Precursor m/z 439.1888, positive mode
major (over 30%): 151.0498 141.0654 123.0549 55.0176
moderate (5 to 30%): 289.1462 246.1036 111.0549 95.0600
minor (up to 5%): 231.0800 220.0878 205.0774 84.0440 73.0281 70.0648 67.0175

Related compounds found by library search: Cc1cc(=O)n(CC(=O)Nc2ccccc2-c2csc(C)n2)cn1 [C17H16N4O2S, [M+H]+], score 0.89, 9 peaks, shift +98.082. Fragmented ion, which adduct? [M+H]+. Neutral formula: C22H23FN6O3. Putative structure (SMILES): c1(=O)cc(C)ncn1CC(=O)N1CCN(c2ncnc(-c3ccc(OC)cc3)c2F)CC1. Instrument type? Orbitrap ID-X. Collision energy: NCE 60%.
